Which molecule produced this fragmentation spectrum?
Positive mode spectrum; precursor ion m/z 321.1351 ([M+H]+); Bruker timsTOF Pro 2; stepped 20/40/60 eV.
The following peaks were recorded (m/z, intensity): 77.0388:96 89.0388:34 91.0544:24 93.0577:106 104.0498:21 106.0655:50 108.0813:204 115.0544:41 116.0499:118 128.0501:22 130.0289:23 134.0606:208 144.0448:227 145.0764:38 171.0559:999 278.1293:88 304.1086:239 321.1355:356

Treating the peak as [M+H]+ leaves a neutral of 321.1351 - 1.0073 = 320.1278 Da.
10 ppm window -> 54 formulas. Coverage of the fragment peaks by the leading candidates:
C9H18FN8O2P +1.2 ppm, 99%
C18H16N4O2 +1.6 ppm, 100%
C13H17ClN8 +4.2 ppm, 96%
With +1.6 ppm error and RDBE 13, C18H16N4O2 fits the fragments better than the alternatives.
Assign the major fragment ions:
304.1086 C18H14N3O2+, loss of ammonia (H3N)
171.0559 C10H7N2O+, loss of C8H10N2O
144.0448 C9H6NO+, loss of C9H11N3O
134.0606 C8H8NO+, loss of C10H9N3O
108.0813 C7H10N+, loss of C11H7N3O2
Best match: N-(4-carbamoyl-3-methylphenyl)-3-phenyl-1H-pyrazole-4-carboxamide (C18H16N4O2), SMILES Cc1cc(NC(=O)c2c[nH]nc2-c2ccccc2)ccc1C(N)=O
